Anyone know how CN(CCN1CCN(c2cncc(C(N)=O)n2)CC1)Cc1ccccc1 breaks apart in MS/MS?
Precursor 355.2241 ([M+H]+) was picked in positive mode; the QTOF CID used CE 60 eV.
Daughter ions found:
91.0545 999
191.0937 447
119.0609 150
160.0768 134
148.0876 91
146.0720 89
189.1139 62
93.0450 58
120.0580 57
135.0924 49
132.0568 48
133.0636 39
165.0775 36
107.0610 36
134.0715 35
105.0707 32
92.0499 31
122.0351 30
Collision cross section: 178.0
